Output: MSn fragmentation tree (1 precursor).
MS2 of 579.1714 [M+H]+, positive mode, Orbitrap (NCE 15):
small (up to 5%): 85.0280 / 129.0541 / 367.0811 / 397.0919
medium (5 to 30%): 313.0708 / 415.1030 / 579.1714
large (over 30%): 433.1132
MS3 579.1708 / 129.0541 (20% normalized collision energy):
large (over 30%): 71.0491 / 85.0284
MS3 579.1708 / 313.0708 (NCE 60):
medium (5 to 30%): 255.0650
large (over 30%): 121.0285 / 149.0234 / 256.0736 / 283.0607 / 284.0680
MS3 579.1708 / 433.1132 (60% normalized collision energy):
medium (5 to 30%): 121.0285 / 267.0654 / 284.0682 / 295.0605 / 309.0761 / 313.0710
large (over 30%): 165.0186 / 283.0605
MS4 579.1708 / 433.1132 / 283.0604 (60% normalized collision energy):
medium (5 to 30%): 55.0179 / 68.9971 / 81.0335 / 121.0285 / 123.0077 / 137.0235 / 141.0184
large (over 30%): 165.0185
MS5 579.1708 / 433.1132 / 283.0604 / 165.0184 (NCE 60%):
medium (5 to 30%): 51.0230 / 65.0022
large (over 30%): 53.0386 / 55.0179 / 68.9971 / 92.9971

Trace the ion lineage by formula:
C27H31O14+, minus C21H22O11 gives C6H9O3+
C27H31O14+, minus C10H18O8 gives C17H13O6+
C27H31O14+, minus C6H10O4 gives C21H21O10+, minus C5H10O5 gives C16H11O5+
formula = C27H30O14
class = Flavonoid glycosides
smiles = CC1OC(OC2C(c3c(O)cc4oc(-c5ccc(O)cc5)cc(=O)c4c3O)OC(CO)C(O)C2O)C(O)C(O)C1O
name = isovitexin 2''-O-rhamnoside
